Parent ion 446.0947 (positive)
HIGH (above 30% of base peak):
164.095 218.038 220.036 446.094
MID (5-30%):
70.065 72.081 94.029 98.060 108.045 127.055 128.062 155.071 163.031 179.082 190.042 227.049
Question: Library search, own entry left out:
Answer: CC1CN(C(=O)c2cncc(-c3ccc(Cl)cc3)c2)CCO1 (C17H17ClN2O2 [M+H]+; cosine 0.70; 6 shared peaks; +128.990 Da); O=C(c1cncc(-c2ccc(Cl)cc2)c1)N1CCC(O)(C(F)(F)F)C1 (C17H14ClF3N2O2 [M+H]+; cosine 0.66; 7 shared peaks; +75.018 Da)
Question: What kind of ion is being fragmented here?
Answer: [M+H]+
Question: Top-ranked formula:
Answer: C21H20ClN3O4S
Question: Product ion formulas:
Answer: 218.038 C10H8N3OS+; 108.045 C6H6NO+; 98.060 C5H8NO+; 94.029 C5H4NO+; 72.081 C4H10N+
Question: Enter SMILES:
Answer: O=C(c1cc(S(=O)(=O)Nc2ccc(Oc3ccccc3Cl)cc2)c[nH]1)N1CCCC1
Question: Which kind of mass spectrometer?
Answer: Bruker timsTOF Pro 2
Question: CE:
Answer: 20/40/60 eV combined
Question: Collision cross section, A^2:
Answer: 201.6
